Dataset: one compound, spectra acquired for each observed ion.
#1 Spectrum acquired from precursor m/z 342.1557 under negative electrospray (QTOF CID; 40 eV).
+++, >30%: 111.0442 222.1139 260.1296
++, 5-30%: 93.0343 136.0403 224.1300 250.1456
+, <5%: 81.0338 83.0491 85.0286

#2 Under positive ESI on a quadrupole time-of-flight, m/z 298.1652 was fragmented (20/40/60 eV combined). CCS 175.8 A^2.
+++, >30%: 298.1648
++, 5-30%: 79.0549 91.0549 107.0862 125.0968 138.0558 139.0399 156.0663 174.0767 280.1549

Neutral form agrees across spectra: 297.1575 from 342.1557 as [M+HCOO]-, 297.1579 from 298.1652 as [M+H]+.
Formula	C15H23NO5
Fragments	from the [M+HCOO]- precursor, 260.1296 C15H18NO3-, 224.1300 C12H18NO3-, 222.1139 C12H16NO3-, 111.0442 C6H7O2-, 93.0343 C6H5O-
Smiles	N(C(=O)C1=CC(O)C(O)C(O)C1)C1CCCC2OCCC12
